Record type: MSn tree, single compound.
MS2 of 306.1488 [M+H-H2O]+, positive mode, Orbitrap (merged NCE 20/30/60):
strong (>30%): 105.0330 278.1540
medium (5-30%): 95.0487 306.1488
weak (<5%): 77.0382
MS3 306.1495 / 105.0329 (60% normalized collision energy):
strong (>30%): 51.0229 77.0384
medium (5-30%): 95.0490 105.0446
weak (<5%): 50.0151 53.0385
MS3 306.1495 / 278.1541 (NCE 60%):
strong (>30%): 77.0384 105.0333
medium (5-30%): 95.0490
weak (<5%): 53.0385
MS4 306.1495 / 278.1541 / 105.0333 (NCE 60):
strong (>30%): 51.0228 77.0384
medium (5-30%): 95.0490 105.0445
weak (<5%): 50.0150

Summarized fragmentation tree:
C20H20NO2+, minus C13H15NO gives C7H5O+
C20H20NO2+, minus CO gives C19H20NO+, minus C12H15N gives C7H5O+
{"formula": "C20H21NO3", "smiles": "O=C(OC1(C(=O)Nc2ccccc2)CCCCC1)c1ccccc1"}
